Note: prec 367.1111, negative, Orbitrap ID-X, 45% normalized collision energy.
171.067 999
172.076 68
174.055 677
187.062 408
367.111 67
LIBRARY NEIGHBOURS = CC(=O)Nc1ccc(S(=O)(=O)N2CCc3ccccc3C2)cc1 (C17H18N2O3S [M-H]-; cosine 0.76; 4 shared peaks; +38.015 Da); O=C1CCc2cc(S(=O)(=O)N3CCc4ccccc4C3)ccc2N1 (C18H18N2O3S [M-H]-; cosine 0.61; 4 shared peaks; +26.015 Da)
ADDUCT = [M-H]-
FORMULA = C20H20N2O3S
PRECURSOR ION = C20H19N2O3S-
FRAGMENTS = 172.076 C11H10NO-; 171.067 C11H9NO-
SMILES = Cc1cc(=O)[nH]c2c(C)cc(S(=O)(=O)N3CCc4ccccc4C3)cc12
